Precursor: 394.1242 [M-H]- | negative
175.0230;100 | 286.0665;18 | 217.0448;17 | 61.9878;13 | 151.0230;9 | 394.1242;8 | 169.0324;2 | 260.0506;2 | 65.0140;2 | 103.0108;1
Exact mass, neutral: 395.1318. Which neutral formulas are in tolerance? C16H16F3N7O2 (-0.7 ppm), C12H22ClN7O6 (-1.3 ppm), C12H25Cl2F2N5O3 (+3.1 ppm), C13H26ClN7OS2 (-3.5 ppm); 71 CHNOPSFCl formulas within 5 ppm. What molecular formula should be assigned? C16H16F3N7O2. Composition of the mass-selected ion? C16H15F3N7O2-. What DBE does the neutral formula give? 11. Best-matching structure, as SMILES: Cc1nc(C(=O)NC(CO)Cc2ccccc2)nn1-c1n[nH]c(C(F)(F)F)n1. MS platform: Orbitrap ID-X. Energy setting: NCE 45%.
